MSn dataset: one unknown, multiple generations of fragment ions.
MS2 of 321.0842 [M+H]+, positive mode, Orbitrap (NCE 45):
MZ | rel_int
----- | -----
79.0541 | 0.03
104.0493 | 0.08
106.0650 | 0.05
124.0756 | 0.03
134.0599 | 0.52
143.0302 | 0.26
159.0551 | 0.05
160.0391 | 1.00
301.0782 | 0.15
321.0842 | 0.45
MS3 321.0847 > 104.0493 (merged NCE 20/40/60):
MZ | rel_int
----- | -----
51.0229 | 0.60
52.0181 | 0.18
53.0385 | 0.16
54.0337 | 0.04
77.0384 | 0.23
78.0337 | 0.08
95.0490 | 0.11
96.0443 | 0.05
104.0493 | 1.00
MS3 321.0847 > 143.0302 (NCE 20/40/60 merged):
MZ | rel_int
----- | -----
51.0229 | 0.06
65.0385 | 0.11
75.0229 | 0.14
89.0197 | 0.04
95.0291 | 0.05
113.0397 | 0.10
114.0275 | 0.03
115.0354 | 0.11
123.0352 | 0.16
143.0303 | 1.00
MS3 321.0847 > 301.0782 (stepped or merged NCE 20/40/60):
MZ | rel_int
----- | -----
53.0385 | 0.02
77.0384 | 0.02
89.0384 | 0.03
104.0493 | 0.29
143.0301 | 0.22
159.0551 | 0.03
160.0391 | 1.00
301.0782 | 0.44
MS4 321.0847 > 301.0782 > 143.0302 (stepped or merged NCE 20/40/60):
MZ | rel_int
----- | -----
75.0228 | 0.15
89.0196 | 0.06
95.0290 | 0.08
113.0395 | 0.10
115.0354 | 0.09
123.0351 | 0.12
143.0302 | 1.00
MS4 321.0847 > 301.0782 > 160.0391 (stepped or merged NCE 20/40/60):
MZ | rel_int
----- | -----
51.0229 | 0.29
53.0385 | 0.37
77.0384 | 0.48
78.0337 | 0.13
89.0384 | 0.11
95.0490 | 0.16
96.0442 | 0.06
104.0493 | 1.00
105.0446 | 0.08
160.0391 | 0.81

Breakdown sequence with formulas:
C16H12F3N2O2+ -(C9H6F3NO2)-> C7H6N+
C16H12F3N2O2+ -(FH)-> C16H11F2N2O2+ -(C7H5F2N)-> C9H6NO2+
FORMULA	C16H11F3N2O2
SMILES	Cc1ccc2oc(C(=O)Nc3ccc(C(F)(F)F)cc3)cc2n1
